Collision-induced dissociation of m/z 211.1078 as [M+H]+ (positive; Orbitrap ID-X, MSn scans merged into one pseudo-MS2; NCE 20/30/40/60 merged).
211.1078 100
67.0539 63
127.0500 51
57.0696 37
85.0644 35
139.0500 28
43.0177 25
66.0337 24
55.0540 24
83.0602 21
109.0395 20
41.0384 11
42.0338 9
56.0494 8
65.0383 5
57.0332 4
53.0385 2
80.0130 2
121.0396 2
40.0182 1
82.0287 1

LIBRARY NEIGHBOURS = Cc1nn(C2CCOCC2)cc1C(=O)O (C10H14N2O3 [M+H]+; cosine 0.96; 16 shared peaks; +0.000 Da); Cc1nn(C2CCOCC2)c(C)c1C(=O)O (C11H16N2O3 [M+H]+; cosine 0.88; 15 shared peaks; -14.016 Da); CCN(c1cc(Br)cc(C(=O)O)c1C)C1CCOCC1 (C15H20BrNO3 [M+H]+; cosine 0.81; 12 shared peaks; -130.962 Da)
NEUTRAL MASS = 210.1004
CANDIDATE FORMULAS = C10H14N2O3 (+0.4 ppm), C8H16F2N2S (+1.4 ppm), C5H15ClN6O (+4.5 ppm)
FORMULA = C10H14N2O3
GROUPS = carboxylic acid; pyrazole
SMILES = Cc1c(C(=O)O)cnn1C1CCOCC1
